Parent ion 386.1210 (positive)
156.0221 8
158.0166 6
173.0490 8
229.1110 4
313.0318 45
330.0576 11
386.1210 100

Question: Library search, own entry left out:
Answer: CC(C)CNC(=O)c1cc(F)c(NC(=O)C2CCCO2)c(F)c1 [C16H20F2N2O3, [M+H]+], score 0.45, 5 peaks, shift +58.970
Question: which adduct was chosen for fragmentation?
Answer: [M+H]+
Question: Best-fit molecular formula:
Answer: C16H21ClFN5OS
Question: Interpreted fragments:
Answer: 313.0318 C12H11ClFN4OS+; 173.0490 C5H9N4OS+; 156.0221 C5H6N3OS+
Question: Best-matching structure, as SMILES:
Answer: c1(CNn2c(C)nnc2SCC(=O)NC(C)(C)C)c(F)cccc1Cl
Question: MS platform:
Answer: Orbitrap ID-X
Question: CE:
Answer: 20% (normalized)
